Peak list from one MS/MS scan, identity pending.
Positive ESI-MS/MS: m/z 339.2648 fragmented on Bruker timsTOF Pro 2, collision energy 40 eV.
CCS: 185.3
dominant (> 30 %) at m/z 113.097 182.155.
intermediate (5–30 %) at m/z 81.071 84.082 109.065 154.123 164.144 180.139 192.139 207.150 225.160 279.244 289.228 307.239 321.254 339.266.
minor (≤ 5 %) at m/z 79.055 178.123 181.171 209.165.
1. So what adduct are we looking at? [M+H]+
2. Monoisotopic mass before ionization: 338.2569
3. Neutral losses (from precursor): CH4O (methanol) to 307.239
4. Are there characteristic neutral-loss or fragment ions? 84.082 = tetrahydropyridinium (piperidine type)
5. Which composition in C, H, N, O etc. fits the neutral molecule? C19H34N2O3
6. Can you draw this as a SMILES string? C1(N2CCC(NC(=O)C3(OC)CCCCC3)CC2)CCCCC1O
